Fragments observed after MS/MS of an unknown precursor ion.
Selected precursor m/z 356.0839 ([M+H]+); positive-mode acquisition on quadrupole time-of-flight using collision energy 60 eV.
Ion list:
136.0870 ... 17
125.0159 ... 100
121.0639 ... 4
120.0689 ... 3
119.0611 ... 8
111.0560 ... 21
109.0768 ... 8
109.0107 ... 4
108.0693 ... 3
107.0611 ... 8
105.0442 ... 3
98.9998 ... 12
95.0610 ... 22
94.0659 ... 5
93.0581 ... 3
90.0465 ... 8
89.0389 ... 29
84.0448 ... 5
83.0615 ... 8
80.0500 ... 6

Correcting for [M+H]+, the parent compound comes out at 356.0839 - 1.0073 = 355.0766 Da.
Mass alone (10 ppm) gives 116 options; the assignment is C15H18ClN3O3S, error +2.5 ppm, RDBE 8.
Given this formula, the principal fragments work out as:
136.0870 C7H10N3+, loss of C8H9ClO3S
125.0159 C7H6Cl+, loss of C8H13N3O3S; chlorobenzyl
111.0560 C5H7N2O+, loss of C10H12ClNO2S
95.0610 C5H7N2+, loss of C10H12ClNO3S
89.0389 C7H5+, loss of C8H14ClN3O3S
Fragment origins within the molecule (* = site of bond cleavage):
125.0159 *c1cc(Cl)ccc1C
111.0560 *OC(*)c1cnn(C)c1
95.0610 *C(*)c1cnn(C)c1
89.0389 *c1ccc(C)c(*)c1
Correct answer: Cc1ccc(Cl)cc1S(=O)(=O)NC1CCOC1c1cnn(C)c1 with formula C15H18ClN3O3S
